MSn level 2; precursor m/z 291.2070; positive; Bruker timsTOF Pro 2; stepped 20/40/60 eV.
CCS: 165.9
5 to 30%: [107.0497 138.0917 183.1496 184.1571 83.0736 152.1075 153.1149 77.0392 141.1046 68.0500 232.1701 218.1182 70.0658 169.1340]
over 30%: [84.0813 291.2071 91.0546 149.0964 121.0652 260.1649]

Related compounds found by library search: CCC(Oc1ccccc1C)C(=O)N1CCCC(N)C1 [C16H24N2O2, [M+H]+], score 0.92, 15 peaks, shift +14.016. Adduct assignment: [M+H]+. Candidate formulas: C17H26N2O2 (+1.0 ppm), C12H27ClN6 (+4.0 ppm), C16H31ClO2 (-5.3 ppm), C10H23FN8O (+6.3 ppm), C15H25F3N2 (+9.4 ppm); 8 CHNOPSFCl formulas within 10 ppm. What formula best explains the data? C17H26N2O2. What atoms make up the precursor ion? C17H27N2O2+. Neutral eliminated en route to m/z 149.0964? C7H14N2O. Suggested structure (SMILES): N(C)C1CCCN(C(=O)C(CC)Oc2ccccc2C)C1.
